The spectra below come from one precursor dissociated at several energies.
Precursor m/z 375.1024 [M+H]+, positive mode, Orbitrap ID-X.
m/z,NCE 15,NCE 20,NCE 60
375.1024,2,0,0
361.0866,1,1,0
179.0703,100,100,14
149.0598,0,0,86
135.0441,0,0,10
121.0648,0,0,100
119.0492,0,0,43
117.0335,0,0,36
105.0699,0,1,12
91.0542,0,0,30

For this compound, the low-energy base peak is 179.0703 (C10H11O3+) and the high-energy base peak is 121.0648 (C8H9O+).
1. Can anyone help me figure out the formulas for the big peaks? 179.0703 C10H11O3+; 149.0598 C9H9O2+; 135.0441 C8H7O2+; 121.0648 C8H9O+; 119.0492 C8H7O+; 117.0335 C8H5O+; 105.0699 C8H9+; 91.0542 C7H7+
2. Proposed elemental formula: C18H18N2O5S
3. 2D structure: S1(=O)(=O)N=CN(Cc2cc(C(=O)OC)ccc2OC)c2cc(C)ccc21
